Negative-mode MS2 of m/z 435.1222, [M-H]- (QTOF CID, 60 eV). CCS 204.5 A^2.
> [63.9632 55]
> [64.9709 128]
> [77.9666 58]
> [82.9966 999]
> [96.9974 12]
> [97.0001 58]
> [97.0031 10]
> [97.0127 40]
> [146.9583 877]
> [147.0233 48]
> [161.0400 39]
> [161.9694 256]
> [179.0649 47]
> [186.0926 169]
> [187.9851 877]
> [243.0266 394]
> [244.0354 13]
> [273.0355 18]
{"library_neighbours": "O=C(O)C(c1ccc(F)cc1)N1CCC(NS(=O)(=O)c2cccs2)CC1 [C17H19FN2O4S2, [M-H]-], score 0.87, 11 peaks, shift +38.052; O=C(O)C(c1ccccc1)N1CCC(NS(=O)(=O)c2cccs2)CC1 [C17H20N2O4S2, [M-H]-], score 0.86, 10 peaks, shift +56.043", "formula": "C21H25FN2O3S2", "fragments": "243.0266 C9H11N2O2S2-, 187.9851 C6H6NO2S2-, 161.9694 C4H4NO2S2-, 146.9583 C4H3O2S2-, 82.9966 C4H3S-", "groups": "amide, sulfonamide, benzene ring, piperidine, thiophene, aryl fluoride", "smiles": "O=C(N1CCC(NS(=O)(=O)c2cccs2)CC1)C1(c2ccccc2F)CCCC1"}
